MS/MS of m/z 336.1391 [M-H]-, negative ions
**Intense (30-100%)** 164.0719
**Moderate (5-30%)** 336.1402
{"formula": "C16H23N3O3S", "fragments": "164.0719 C9H10NO2-", "smiles": "CCOC(=O)c1ccc(NC(=S)NCCN2CCOCC2)cc1", "instrument": "Orbitrap ID-X", "collision_energy": "20% (normalized)"}
